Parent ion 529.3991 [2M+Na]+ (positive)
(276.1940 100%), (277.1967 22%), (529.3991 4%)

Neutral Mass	253.2042
Formula	C15H27NO2
Instrument	Bruker timsTOF Pro 2
Collision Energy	20 eV
Ccs	251.8
